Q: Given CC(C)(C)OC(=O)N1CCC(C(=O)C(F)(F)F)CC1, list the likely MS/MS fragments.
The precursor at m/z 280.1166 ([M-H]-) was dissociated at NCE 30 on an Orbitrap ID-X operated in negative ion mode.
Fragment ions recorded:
strong [>30%]: 280.1155 [C12H17F3NO3-],260.1092 [C12H16F2NO3-],160.0571,159.0492,68.9951 [CF3-]. medium [5-30%]: 186.0362,180.0632,41.9980 [CNO-].
